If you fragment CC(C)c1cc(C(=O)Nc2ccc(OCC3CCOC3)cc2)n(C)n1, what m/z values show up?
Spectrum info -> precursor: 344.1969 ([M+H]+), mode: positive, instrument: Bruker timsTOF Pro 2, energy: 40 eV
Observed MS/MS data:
INTERMEDIATE (5–30 %):
109.0402 344.1978 123.0921 218.0923 260.1396 124.0993 108.0448 259.1316 272.1405 174.0914 230.0935 122.0610 67.0540
DOMINANT (> 30 %):
83.0604 151.0872 125.1077
CCS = 202.3
